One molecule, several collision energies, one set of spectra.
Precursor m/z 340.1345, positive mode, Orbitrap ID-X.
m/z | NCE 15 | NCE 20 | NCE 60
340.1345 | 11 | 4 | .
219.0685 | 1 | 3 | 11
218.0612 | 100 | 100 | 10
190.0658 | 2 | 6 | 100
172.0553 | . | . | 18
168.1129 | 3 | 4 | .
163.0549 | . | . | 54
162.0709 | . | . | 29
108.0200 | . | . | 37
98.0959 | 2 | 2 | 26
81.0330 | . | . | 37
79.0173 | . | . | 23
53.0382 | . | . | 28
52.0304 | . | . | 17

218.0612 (C12H9FNO2+) dominates at low energy and 190.0658 (C11H9FNO+) at high energy.
What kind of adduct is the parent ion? [M+H]+
Determine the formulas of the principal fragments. 219.0685 C12H10FNO2+, 218.0612 C12H9FNO2+, 190.0658 C11H9FNO+, 172.0553 C11H7FN+, 162.0709 C10H9FN+, 108.0200 C6H4O2+, 81.0330 C5H5O+, 79.0173 C5H3O+
Determine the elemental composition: C20H18FNO3
Q: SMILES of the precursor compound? C(=O)(Nc1ccc(F)cc1)c1ccc(COc2ccc(C)c(C)c2)o1
